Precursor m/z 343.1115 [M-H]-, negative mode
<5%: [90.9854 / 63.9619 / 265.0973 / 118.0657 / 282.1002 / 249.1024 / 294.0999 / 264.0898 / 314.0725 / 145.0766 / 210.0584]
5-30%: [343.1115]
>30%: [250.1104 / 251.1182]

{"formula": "C18H20N2O3S", "smiles": "CCS(=O)(=O)Nc1ccc2c(c1)CN(C(=O)c1ccccc1)CC2", "instrument": "Orbitrap ID-X", "collision_energy": "45% (normalized)"}
